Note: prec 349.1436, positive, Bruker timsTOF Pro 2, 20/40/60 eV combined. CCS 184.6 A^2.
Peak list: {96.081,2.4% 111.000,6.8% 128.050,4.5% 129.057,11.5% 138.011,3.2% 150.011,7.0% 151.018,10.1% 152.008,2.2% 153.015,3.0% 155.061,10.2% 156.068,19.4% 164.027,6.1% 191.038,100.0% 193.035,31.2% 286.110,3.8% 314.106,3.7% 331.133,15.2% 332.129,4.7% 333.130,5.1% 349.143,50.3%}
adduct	[M+H]+
neutral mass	348.1353
precursor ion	C17H22ClN4O2+
fragments	331.133 C17H20ClN4O+, 191.038 C10H8ClN2+, 156.068 C10H8N2+, 155.061 C10H7N2+, 111.000 C6H4Cl+
neutral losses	H2O (water) to 331.133
formula	C17H21ClN4O2
rdbe	9
groups	amide, alcohol, tertiary amine, benzene ring, piperidine, pyrazole, aryl chloride
smiles	NC(=O)CC1(O)CCCN(Cc2ccn(-c3ccc(Cl)cc3)n2)C1
